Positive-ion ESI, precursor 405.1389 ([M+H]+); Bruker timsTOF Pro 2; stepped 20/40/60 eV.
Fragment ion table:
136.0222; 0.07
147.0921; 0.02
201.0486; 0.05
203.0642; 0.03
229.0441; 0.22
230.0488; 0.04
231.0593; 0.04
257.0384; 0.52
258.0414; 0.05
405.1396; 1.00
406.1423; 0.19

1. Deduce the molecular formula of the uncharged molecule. C22H20N4O2S
2. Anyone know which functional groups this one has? amide; pyridine; pyrrolidine; furan; thiophene; pyrimidine
3. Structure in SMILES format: C1CCN(C(=O)c2sc3nc(-c4ccco4)nc(C)c3c2C)C1c1cccnc1
